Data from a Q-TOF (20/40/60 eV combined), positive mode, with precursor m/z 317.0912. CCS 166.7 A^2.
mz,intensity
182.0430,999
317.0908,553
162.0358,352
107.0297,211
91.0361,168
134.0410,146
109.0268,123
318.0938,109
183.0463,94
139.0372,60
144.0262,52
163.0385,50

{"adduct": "[M+H]+", "formula": "C14H12F4N2O2", "smiles": "O=C(c1cc2c(F)cccc2[nH]1)N1CCC(O)(C(F)(F)F)C1"}
